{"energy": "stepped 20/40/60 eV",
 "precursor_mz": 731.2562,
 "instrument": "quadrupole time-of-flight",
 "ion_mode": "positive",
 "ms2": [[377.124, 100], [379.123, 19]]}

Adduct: [2M+Na]+
Formula: C17H23ClN2O4
